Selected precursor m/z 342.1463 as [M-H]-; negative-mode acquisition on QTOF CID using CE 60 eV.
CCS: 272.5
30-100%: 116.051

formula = C18H21N3O4
smiles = CCOCC1CCN(C(=O)c2cc(C(=O)O)n(-c3ccccc3)n2)C1
name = 3-[3-(ethoxymethyl)pyrrolidine-1-carbonyl]-1-phenyl-1H-pyrazole-5-carboxylic acid
